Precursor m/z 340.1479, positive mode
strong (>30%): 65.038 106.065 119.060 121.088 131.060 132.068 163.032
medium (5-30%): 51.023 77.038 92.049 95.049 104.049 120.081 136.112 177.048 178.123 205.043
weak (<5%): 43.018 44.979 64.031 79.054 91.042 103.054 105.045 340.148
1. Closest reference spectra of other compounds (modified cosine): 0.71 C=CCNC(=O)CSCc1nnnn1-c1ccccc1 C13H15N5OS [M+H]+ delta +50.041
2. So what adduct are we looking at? [M+H]+
3. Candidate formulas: C19H21N3OS (+0.3 ppm), C16H19F2N3O3 (+3.5 ppm), C14H21F4N3S (+4.1 ppm), C10H22ClN7O4 (-4.6 ppm), C21H22ClNO (+4.8 ppm); 24 CHNOPSFCl formulas within 5 ppm
4. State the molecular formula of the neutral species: C19H21N3OS
5. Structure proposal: n1c(CSCC(=O)Nc2c(C)cc(C)cc2C)[nH]c2ccccc12
6. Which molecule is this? 2-[(1H-benzimidazol-2-ylmethyl)sulfanyl]-N-mesitylacetamide
7. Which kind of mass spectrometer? Orbitrap ID-X, MSn scans merged into one pseudo-MS2
8. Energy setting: NCE 20/30/40/60 merged
